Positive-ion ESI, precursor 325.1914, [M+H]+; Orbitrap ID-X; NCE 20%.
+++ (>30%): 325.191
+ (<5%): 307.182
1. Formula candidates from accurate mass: C13H24N8S (-1.0 ppm), C20H24N2O2 (+1.1 ppm), C12H28N4O4S (+3.1 ppm), C18H29O3P (-4.0 ppm); 14 CHNOPSFCl formulas within 5 ppm
2. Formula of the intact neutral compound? C20H24N2O2
3. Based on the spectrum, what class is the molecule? Cinchona alkaloids
4. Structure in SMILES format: C=CC1CN2CCC1CC2C(O)c1ccnc2ccc(OC)cc12
5. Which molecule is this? 6'-Methoxycinchonan-9-ol
6. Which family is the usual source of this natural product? Rubiaceae
